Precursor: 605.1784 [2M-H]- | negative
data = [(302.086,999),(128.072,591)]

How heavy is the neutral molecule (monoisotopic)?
303.0929
Deduce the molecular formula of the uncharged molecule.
C16H17NO3S
Product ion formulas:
302.086 C16H16NO3S-, 128.072 C6H10NO2-
Proposed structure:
O=C(O)C1CCN(C(=O)Cc2csc3ccccc23)CC1
Instrument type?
Bruker timsTOF Pro 2
Energy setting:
20/40/60 eV combined
Collision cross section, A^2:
243.5
